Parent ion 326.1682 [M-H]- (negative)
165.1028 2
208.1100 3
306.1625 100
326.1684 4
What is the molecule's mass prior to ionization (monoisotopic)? 327.1758. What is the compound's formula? C16H23F2N3O2. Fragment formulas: 306.1625 C16H21FN3O2-. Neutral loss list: FH (hydrogen fluoride) to 306.1625. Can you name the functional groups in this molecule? amide, pyrazole. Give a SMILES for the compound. Cn1cc(C(=O)NCC2CCC(F)(F)C2)c(C2CCOCC2)n1. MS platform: Bruker timsTOF Pro 2. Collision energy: 20/40/60 eV combined. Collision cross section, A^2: 181.7.
